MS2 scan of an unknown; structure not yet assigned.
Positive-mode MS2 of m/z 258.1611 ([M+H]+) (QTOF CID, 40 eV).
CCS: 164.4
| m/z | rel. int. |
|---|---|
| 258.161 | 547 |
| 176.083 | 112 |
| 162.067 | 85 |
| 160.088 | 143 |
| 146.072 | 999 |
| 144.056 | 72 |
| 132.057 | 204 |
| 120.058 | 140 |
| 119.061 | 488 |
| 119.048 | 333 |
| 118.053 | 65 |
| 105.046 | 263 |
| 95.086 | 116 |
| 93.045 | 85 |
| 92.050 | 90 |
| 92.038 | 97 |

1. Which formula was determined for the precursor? C15H20N3O+
2. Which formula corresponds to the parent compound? C15H19N3O
3. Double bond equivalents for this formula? 8
4. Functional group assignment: aniline nitrogen, nitrile, pyridine
5. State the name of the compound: 5-{7-oxa-10-azaspiro[4.6]undecan-10-yl}pyridine-2-carbonitrile
6. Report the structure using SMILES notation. N#Cc1ccc(N2CCOCC3(CCCC3)C2)cn1
